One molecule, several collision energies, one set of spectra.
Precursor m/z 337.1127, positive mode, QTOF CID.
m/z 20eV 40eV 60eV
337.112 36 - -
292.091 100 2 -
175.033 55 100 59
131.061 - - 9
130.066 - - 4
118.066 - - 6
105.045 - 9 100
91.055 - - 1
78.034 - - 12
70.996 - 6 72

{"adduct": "[M+H]+", "formula": "C18H16N4OS", "name": "(2S)-1-{[2-(pyridin-2-yl)-1,3-thiazol-4-yl]methyl}-2,3-dihydro-1H-indole-2-carboxamide", "smiles": "NC(=O)C1Cc2ccccc2N1Cc1csc(-c2ccccn2)n1"}
